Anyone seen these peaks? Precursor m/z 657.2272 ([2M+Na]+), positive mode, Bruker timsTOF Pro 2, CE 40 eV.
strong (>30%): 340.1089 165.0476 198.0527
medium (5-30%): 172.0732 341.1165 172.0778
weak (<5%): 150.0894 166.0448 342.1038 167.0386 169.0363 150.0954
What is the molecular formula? C16H19N3O2S
Structure, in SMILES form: CCCc1csc(NC(=O)NC2c3ccccc3CC2O)n1
